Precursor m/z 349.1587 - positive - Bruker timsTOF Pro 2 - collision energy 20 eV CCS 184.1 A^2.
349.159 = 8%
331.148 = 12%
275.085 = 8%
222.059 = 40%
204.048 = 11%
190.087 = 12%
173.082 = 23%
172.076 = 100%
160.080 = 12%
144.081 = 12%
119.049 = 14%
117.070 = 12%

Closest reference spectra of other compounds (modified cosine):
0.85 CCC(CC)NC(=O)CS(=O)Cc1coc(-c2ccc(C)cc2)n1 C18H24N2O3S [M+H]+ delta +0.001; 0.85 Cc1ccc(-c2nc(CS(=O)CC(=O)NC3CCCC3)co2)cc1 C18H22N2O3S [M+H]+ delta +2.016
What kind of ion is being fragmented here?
[M+H]+
Candidate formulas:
C18H24N2O3S (+1.9 ppm), C15H28ClF3OS (+3.7 ppm), C19H17FN6 (+4.5 ppm); 67 CHNOPSFCl formulas within 10 ppm
Empirical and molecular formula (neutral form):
C18H24N2O3S
Identify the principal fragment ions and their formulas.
331.148 C18H23N2O2S+, 222.059 C11H12NO2S+, 172.076 C11H10NO+, 160.080 C7H14NOS+, 144.081 C10H10N+
Total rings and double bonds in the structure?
8
Anyone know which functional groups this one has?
amide, benzene ring
Deduced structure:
Cc1ccc(-c2nc(CS(=O)C(C)C(=O)NC(C)(C)C)co2)cc1
